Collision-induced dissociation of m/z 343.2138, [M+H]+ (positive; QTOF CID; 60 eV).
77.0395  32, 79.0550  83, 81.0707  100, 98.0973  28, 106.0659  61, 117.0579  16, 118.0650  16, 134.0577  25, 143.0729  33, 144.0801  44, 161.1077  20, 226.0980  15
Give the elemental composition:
C19H26N4O2
Key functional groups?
amide; aniline nitrogen; benzene ring
Structure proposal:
CCc1noc(-c2ccc(C)c(NC3CCC(NC(C)=O)CC3)c2)n1
